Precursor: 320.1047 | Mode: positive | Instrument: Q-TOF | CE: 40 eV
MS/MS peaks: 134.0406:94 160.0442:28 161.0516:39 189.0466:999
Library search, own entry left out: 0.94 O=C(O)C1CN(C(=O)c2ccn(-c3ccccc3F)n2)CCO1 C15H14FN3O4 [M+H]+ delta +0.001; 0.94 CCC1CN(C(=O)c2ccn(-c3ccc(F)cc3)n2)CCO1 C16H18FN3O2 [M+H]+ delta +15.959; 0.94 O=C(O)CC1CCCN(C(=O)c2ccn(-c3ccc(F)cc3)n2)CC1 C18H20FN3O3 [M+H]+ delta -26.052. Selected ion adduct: [M+H]+. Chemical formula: C15H14FN3O4. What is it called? 1-[1-(4-fluorophenyl)-1H-pyrazole-3-carbonyl]-3-hydroxypyrrolidine-3-carboxylic acid. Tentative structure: O=C(c1ccn(-c2ccc(F)cc2)n1)N1CCC(O)(C(=O)O)C1.
